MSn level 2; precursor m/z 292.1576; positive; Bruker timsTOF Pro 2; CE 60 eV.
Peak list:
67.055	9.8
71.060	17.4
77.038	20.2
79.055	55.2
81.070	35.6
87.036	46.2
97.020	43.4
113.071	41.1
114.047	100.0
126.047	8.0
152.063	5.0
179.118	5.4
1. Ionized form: [M+H]+
2. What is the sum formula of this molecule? C14H18FN5O
3. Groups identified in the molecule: aniline nitrogen, pyrimidine, aryl fluoride
4. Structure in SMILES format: C1(Cc2nnc(CC)o2)CCC(Nc2ncc(F)cn2)C1
